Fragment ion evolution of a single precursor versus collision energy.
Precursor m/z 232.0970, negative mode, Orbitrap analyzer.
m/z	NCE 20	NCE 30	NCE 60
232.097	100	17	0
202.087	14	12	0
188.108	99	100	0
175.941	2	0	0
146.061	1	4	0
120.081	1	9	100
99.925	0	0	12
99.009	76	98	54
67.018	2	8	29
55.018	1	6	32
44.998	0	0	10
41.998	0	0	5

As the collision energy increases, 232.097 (C13H14NO3-) gives way to 120.081 (C8H10N-) as the dominant ion.
ADDUCT: [M-H]-
FORMULA: C13H15NO3
SMILES: Cc1ccc(N2CC(C(=O)O)CC2=O)cc1C
